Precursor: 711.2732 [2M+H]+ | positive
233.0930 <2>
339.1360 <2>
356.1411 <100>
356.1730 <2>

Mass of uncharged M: 355.1332
What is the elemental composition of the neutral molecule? C19H18FN3O3
Instrument: Bruker timsTOF Pro 2
Which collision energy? 40 eV
Collision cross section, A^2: 257.6
